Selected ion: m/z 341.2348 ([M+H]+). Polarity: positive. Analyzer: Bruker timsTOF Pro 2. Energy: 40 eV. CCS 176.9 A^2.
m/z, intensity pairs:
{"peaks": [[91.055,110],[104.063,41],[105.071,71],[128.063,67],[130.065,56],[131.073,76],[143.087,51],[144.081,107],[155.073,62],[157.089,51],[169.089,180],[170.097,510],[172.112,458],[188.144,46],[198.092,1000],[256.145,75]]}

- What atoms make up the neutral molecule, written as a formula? C20H28N4O
- Propose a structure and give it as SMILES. C1(c2nc(C)no2)CCN(Cc2ccc(CN3CCCCC3)cc2)C1
